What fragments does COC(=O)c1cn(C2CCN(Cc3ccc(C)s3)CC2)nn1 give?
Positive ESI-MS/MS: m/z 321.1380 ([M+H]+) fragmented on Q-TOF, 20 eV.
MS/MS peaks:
84.081	6	C5H10N+
111.027	100	C6H7S+
113.023	5	C3H3N3O2+
211.119	8	C9H15N4O2+
